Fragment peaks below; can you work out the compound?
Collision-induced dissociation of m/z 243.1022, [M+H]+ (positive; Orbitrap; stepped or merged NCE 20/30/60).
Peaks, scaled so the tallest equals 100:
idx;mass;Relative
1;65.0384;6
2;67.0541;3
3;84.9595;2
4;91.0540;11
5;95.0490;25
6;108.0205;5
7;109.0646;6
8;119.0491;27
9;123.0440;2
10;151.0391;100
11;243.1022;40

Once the [M+H]+ adduct is accounted for, M = 243.1022 - 1.0073 = 242.0949 Da.
Only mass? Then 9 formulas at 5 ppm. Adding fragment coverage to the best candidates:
C8H14N6OS -0.2 ppm, 95%
C12H15FO4 -2.1 ppm, 99%
C6H16FN4O3P +2.1 ppm, 83%
C15H14O3 +2.6 ppm, 99%
Coverage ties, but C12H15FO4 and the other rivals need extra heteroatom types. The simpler C15H14O3 is right (+2.6 ppm; RDBE 9).
Fragment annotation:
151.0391 C8H7O3+, loss of C7H8
119.0491 C8H7O+, loss of C7H8O2
109.0646 C7H9O+, loss of C8H6O2
95.0490 C6H7O+, loss of C9H8O2
91.0540 C7H7+, loss of C8H8O3
Fragment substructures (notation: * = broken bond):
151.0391 *C(=O)c1ccc(OC)cc1O
119.0491 *C(=O)c1ccc(C)cc1
109.0646 *c1ccc(OC)cc1*
95.0490 *c1ccc(*)c(O)c1
The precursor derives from Mexenone (C15H14O3), SMILES O(C)c1ccc(C(=O)c2ccc(C)cc2)c(O)c1.
